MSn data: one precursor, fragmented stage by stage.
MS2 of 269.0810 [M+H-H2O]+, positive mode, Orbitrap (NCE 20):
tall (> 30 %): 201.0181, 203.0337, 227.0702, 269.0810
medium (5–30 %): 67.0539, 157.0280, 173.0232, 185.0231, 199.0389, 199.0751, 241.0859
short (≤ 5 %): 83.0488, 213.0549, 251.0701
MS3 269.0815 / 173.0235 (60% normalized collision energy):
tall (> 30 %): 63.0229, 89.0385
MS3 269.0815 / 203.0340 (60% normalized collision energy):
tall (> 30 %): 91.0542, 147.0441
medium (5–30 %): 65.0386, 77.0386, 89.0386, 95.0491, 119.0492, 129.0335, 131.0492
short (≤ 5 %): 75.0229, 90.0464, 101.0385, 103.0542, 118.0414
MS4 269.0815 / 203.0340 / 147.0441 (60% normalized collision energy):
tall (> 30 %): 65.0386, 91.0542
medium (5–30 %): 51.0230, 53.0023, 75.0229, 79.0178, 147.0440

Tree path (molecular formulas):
C16H13O4+, minus C6H8O gives C10H5O3+
C16H13O4+, minus C5H6 gives C11H7O4+, minus C2O2 gives C9H7O2+
FORMULA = C16H14O5
CLASS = Phenylpropanoids and polyketides > Coumarins and derivatives > Furanocoumarins
NP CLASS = Shikimates and Phenylpropanoids / Coumarins / Furocoumarins
NAME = Heraclenin
SMILES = CC1(C)OC1COc1c2occc2cc2ccc(=O)oc12
